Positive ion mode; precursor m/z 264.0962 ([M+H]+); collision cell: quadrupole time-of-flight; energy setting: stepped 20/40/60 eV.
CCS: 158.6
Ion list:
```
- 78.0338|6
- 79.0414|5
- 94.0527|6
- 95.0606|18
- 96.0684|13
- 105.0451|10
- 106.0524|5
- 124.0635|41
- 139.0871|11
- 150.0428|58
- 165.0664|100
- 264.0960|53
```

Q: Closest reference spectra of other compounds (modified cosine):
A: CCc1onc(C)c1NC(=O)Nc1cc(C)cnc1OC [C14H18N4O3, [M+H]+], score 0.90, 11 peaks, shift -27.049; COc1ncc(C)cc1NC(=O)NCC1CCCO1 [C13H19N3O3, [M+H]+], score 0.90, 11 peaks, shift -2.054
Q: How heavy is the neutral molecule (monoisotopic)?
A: 263.0882
Q: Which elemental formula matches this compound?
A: C10H12F3N3O2
Q: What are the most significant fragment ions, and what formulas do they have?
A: 165.0664 C8H9N2O2+, 150.0428 C7H6N2O2+, 124.0635 C6H8N2O+
Q: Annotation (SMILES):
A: COc1ncc(C)cc1NC(=O)NCC(F)(F)F
